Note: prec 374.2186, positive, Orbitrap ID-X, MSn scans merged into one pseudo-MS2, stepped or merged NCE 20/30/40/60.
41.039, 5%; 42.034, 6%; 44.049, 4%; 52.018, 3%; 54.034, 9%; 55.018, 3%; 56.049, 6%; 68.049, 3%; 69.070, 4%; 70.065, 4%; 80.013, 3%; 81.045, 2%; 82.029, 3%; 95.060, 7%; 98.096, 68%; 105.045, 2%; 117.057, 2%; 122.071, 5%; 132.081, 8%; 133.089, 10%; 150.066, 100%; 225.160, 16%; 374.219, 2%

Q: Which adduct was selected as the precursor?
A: [M+H]+
Q: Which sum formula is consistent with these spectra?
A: C19H27N5O3
Q: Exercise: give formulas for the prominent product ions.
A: 225.160 C12H21N2O2+; 150.066 C7H8N3O+; 98.096 C6H12N+; 95.060 C5H7N2+; 56.049 C3H6N+; 54.034 C3H4N+; 42.034 C2H4N+; 41.039 C3H5+
Q: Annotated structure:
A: Cc1cn2nc(OCC3CCN(C(=O)NCC4CCCO4)CC3)ccc2n1
